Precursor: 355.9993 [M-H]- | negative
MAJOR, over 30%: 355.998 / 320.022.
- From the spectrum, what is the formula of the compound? C17H9Cl2N3O2
- For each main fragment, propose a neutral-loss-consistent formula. 320.022 C17H7ClN3O2-
- What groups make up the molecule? nitrile, benzene ring, pyrimidine, aryl chloride
- Any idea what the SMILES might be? N#CC(=C(O)c1ccc(Cl)cc1Cl)c1nc2ccccc2c(=O)[nH]1
- State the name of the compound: Ciliobrevin A
- Instrument: Orbitrap ID-X
- Which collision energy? NCE 20
